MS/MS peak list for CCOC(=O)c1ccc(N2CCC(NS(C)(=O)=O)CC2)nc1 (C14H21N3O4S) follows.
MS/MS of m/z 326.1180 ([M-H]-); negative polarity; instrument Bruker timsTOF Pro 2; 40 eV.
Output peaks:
MZ|int
63.9627|15.7
78.9730|17.5
78.9856|33.9
93.9969|81.8
120.0126|100.0
165.0665|20.9
193.0985|43.0
326.1174|18.4
Collision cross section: 185.9
